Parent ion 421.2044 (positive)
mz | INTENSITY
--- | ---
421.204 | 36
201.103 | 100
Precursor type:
[M+H]+
Which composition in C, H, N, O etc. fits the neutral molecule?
C24H25FN4O2
What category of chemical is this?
Organoheterocyclic compounds / Pyridopyrimidines
Structural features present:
tertiary amine, benzene ring, pyridine, piperidine, pyrimidine, aryl fluoride
Tentative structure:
Cc1nc2c(C)cccn2c(=O)c1CCN1CCC(c2noc3cc(F)ccc23)CC1
What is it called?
Ocaperidone
Instrument:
Orbitrap ID-X
Which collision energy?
NCE 20%
